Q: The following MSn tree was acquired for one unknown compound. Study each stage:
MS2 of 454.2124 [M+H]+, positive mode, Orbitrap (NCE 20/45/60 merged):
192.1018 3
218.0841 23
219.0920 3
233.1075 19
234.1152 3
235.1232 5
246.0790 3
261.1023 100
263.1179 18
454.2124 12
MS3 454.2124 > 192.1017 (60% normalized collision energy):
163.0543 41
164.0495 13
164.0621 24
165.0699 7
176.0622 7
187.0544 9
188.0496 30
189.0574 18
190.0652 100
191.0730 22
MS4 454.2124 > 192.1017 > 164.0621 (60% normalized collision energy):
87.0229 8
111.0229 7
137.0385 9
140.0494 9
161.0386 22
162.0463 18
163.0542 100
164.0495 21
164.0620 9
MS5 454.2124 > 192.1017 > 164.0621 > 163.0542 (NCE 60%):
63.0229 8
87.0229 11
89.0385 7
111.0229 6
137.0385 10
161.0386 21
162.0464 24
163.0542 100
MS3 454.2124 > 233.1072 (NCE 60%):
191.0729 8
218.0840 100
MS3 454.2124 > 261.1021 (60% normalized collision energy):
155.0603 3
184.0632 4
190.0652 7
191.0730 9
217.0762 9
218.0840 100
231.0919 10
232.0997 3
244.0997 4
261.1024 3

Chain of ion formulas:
C28H28N3O3+ -(C17H14N2O)-> C11H14NO2+
C28H28N3O3+ -(C12H15NO3)-> C16H13N2+
C28H28N3O3+ -(C11H15NO2)-> C17H13N2O+
What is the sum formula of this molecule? C28H27N3O3
Connectivity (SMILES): COc1cc2c(cc1OC)CN(C(=O)C=Cc1c(-c3ccccc3)n(C)c3ncccc13)CC2
Substance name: SIS3 free base
